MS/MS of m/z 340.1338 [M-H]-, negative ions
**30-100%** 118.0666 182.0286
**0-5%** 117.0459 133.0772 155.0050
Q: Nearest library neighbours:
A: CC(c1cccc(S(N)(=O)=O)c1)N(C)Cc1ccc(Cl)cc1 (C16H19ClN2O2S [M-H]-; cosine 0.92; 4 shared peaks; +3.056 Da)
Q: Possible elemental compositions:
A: C15H23N3O4S (+0.4 ppm), C14H21FN5O2P (-1.8 ppm), C16H16FN7O (+3.0 ppm), C13H28NO5PS (-4.4 ppm), C10H21ClFN7O3 (+9.5 ppm); 53 CHNOPSFCl formulas within 10 ppm
Q: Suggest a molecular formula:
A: C15H23N3O4S
Q: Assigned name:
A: 4-(1-{methyl[2-(morpholin-4-yl)-2-oxoethyl]amino}ethyl)benzene-1-sulfonamide
Q: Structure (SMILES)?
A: C(C(=O)N1CCOCC1)N(C)C(C)c1ccc(S(N)(=O)=O)cc1
Q: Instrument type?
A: Bruker timsTOF Pro 2
Q: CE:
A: 60 eV
Q: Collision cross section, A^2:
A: 181.4
